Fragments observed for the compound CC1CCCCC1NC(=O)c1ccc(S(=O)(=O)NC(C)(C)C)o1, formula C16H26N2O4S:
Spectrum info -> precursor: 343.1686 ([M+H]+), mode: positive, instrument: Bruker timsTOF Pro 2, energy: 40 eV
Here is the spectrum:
97.102 6
98.025 12
173.986 100
191.013 35
